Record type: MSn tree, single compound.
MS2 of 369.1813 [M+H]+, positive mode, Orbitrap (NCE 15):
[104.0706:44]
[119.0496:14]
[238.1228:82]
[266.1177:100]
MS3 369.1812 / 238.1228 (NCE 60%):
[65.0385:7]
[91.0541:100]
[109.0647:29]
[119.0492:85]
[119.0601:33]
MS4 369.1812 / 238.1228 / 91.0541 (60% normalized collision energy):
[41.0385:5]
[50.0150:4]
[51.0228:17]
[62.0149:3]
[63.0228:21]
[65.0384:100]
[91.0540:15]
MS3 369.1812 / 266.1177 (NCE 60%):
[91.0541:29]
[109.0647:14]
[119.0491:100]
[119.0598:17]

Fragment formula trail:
C21H25N2O4+, minus C5H9NO3 gives C16H16NO+, minus C9H9NO gives C7H7+
C21H25N2O4+, minus C4H9NO2 gives C17H16NO2+
Neutral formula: C21H24N2O4
Ontology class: Hybrid peptides
Structure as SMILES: COC(=O)CCNC(=O)C(Cc1ccccc1)NC(=O)c1ccc(C)cc1
